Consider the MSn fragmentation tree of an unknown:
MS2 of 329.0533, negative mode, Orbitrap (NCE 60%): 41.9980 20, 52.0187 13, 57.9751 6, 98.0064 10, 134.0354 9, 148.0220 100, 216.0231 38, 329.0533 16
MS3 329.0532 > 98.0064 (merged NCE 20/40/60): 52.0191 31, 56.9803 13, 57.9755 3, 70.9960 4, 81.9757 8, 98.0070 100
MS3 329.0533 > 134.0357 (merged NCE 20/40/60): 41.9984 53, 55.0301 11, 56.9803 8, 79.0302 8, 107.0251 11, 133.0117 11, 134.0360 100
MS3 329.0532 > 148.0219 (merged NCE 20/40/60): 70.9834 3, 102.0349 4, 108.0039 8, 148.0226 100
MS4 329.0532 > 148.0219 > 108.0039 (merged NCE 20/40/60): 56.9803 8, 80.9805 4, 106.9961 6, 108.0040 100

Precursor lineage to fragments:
C15H13N4OS2- -(C9H9NS2)-> C6H4N3O-
C15H13N4OS2- -(C7H7N3OS)-> C8H6NS- -(C2H2N)-> C6H4S-
ADDUCT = [M-H]-
FORMULA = C15H14N4OS2
NAME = 2-methyl-N-(2-methyl-2,6-dihydro-4H-thieno[3,4-c]pyrazol-3-yl)-1,3-benzothiazole-6-carboxamide
SMILES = Cc1nc2ccc(C(=O)Nc3c4c(nn3C)CSC4)cc2s1
